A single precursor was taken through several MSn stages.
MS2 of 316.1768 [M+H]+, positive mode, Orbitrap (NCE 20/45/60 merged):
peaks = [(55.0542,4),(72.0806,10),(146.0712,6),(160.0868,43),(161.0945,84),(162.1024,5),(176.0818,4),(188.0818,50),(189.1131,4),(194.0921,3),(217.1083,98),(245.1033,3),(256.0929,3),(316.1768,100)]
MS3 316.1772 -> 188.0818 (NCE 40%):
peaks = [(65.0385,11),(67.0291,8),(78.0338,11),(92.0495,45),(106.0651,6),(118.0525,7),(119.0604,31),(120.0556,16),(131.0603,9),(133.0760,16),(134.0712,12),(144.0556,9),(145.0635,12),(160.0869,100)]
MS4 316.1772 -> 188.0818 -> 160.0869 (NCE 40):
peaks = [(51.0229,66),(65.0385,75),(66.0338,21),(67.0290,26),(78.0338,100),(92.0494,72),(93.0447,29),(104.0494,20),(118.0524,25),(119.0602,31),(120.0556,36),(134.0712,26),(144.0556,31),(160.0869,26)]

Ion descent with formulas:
C16H22N5O2+ -(C6H12N2O)-> C10H10N3O+ -(CO)-> C9H10N3+
Question: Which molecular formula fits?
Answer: C16H21N5O2
Question: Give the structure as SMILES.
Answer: Cc1cc(C(=O)N2CC(=O)NCC2(C)C)c2c(C)nn(C)c2n1
